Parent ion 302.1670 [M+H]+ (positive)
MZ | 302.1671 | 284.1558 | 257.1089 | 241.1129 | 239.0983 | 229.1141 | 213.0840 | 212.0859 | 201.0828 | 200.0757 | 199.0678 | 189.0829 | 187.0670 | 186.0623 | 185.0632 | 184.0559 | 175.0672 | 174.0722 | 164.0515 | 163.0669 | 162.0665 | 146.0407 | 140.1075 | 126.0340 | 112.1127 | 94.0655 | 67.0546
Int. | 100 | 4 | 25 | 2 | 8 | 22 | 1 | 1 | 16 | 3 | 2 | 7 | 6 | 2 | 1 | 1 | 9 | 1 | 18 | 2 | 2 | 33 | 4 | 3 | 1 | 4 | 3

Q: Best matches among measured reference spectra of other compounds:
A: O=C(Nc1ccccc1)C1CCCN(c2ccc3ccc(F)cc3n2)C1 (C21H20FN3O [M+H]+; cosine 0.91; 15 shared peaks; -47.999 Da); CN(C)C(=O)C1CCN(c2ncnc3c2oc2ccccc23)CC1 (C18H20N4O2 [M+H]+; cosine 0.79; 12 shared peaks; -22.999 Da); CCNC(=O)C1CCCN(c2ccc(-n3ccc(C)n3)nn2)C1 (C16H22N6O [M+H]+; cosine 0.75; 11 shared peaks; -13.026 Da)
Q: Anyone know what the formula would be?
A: C17H20FN3O
Q: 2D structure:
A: CCNC(=O)C1CCCN(c2ccc3ccc(F)cc3n2)C1
Q: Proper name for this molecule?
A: N-ethyl-1-(7-fluoroquinolin-2-yl)piperidine-3-carboxamide
Q: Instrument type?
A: Bruker timsTOF Pro 2
Q: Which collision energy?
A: stepped 20/40/60 eV
Q: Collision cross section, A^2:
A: 168.5
